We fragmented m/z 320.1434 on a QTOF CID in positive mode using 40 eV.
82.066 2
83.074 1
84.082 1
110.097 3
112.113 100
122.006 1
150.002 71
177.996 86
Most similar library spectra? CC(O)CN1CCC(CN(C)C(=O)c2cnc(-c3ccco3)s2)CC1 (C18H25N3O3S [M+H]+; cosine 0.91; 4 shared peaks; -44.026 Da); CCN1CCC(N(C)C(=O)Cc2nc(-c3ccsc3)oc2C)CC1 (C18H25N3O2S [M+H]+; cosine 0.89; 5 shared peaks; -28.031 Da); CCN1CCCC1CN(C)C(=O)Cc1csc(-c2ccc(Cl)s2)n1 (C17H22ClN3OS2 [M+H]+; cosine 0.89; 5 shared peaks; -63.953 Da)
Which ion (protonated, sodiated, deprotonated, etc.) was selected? [M+H]+
Neutral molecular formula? C16H21N3O2S
SMILES: CN1CCC(CN(C)C(=O)c2cnc(-c3ccco3)s2)CC1
Compound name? 2-(furan-2-yl)-N-methyl-N-[(1-methylpiperidin-4-yl)methyl]-1,3-thiazole-5-carboxamide
